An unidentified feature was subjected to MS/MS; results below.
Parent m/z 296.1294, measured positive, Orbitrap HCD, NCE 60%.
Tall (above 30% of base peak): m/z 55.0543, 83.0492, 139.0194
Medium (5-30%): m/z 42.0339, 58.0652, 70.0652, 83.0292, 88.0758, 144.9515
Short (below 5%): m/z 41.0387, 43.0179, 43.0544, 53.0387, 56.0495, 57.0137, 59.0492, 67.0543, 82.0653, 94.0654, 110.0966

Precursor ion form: [M+H]+. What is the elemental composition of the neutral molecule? C15H18FNO4. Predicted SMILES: CC1CN(C(=O)c2c(O)cccc2F)CC2(CCOC2)O1.
